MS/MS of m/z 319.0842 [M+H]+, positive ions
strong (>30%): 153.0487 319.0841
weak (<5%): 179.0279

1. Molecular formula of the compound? C12H13F3N4OS
2. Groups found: pyrrolidine, thiazole, trifluoromethyl
3. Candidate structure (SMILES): FC(F)(F)CCc1noc(C2CCCN2c2nccs2)n1
4. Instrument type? Bruker timsTOF Pro 2
5. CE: 20 eV
6. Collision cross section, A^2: 160.6
